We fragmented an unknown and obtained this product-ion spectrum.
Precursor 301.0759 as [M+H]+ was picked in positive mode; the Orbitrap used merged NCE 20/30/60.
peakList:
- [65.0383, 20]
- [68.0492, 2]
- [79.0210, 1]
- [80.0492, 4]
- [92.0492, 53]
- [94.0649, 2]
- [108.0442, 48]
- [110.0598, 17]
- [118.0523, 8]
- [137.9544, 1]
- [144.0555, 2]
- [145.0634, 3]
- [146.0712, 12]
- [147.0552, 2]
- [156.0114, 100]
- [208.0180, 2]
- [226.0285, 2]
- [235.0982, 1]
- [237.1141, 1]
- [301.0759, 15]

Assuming [M+H]+, subtracting the adduct gives 301.0759 - 1.0073 = 300.0686 Da for the neutral.
Accurate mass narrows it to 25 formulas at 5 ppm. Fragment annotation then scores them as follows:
C14H12N4O2S +1.8 ppm, 99%
C11H13FN4O3S -2.1 ppm, 100%
C9H7F3N8O -2.9 ppm, 98%
In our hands C14H12N4O2S and C11H13FN4O3S covered the product ions equally; we went with C14H12N4O2S (+1.8 ppm, RDBE 11).
Going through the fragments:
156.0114 C6H6NO2S+, loss of C8H7N3
146.0712 C8H8N3+, loss of C6H5NO2S
145.0634 C8H7N3+, loss of C6H6NO2S
92.0492 C6H6N+, loss of C8H7N3O2S
Cleaved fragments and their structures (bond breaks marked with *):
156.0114 *S(=O)(=O)c1ccc(N)cc1
146.0712 *Nc1cnc2ccccc2n1
145.0634 *Nc1cnc2ccccc2n1
92.0492 *c1ccc(N)cc1
Compound: sulfaquinoxaline. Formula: C14H12N4O2S. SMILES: Nc1ccc(S(=O)(=O)Nc2cnc3ccccc3n2)cc1.
Ontology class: Benzodiazines
